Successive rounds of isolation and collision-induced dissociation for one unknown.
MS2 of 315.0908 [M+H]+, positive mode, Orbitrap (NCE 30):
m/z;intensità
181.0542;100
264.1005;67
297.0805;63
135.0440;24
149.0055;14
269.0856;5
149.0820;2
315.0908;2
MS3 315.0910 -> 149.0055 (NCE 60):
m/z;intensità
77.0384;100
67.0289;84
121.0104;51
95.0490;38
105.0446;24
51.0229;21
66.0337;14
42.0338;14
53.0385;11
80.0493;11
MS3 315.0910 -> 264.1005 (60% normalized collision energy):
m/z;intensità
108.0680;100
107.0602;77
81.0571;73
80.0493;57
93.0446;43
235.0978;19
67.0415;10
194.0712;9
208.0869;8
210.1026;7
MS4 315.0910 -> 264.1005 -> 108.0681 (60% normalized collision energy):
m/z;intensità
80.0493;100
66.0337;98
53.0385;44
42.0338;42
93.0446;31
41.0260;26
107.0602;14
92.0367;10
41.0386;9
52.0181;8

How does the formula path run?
C15H15N4O2S+ -(C7H10N4O)-> C8H5OS+
{"formula": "C15H14N4O2S", "smiles": "Cc1cc(C)n2nc(SCc3ccccc3C(=O)O)nc2n1"}
